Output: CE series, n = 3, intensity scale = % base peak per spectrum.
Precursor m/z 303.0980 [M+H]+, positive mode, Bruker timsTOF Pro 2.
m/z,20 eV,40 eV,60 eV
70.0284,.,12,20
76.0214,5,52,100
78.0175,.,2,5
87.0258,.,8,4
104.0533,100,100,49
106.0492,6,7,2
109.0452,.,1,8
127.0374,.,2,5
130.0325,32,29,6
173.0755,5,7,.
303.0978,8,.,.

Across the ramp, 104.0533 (C4H10NS+) is the base peak at the low end and 76.0214 (C2H6NS+) at the high end.
Product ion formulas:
130.0325 C5H8NOS+; 104.0533 C4H10NS+; 76.0214 C2H6NS+; 70.0284 C3H4NO+
Formula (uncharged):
C13H16F2N2O2S
Canonical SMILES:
Fc1cc(OCCNC(=O)N2CCSCC2)ccc1F
Proposed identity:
N-[2-(3,4-difluorophenoxy)ethyl]thiomorpholine-4-carboxamide
